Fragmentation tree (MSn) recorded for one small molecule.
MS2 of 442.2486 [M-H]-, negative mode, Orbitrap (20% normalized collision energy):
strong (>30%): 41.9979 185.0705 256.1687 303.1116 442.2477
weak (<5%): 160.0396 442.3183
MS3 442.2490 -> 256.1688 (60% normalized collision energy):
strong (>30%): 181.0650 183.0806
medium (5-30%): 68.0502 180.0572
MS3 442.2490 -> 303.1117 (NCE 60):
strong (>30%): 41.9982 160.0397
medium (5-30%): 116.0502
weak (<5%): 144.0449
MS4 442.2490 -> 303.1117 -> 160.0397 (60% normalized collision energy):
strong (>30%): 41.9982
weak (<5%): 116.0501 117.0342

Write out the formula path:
C28H32N3O2- -(C11H10N2O)-> C17H22NO-
C28H32N3O2- -(C9H17N)-> C19H15N2O2- -(C10H9N)-> C9H6NO2-
Formula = C28H33N3O2
Smiles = CCCCN1C(=O)c2ccccc2C(C(=O)NCCc2c[nH]c3ccccc23)C12CCCC2
Name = EiM08-30567
